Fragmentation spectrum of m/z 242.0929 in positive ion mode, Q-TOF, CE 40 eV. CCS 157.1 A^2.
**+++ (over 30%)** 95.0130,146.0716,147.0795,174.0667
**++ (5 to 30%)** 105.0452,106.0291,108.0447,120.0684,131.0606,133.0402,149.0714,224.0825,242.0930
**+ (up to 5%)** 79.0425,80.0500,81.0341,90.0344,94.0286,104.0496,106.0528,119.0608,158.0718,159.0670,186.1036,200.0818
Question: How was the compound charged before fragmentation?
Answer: [M+H]+
Question: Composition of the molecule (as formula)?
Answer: C13H11N3O2
Question: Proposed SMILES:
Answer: c1cc(NC(=O)c2ccco2)cc2nc(C)[nH]c12
